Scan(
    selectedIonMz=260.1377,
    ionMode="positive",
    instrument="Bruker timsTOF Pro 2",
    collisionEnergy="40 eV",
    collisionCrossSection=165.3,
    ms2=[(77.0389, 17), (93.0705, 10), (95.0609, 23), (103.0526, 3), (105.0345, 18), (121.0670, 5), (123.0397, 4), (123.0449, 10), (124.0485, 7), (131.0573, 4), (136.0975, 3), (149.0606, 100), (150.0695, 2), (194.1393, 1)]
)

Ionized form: [M+H]+
Neutral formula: C14H17N3O2
In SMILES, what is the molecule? Cn1cc(CNCc2ccc3c(c2)OCCO3)cn1
